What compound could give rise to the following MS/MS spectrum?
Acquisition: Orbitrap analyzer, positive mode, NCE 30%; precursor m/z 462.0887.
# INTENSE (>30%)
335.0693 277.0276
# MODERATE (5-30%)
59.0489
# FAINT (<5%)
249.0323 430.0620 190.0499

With [M+H]+ as the ion type, we get M = 462.0887 - 1.0073 = 461.0814.
Accurate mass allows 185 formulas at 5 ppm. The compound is C21H20ClN3O5S (+0.4 ppm, 13 rings plus double bonds).
Assigned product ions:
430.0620 C20H17ClN3O4S+, loss of methanol (CH4O)
335.0693 C15H15N2O5S+, loss of C6H6ClN
277.0276 C12H9N2O4S+, loss of C9H12ClNO
249.0323 C11H9N2O3S+, loss of C10H12ClNO2
59.0489 C3H7O+, loss of C18H14ClN3O4S
Candidate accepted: c1(=O)c2ccc(C(=O)OC)cc2nc(SCC(=O)Nc2ccccc2Cl)n1CCOC, C21H20ClN3O5S.
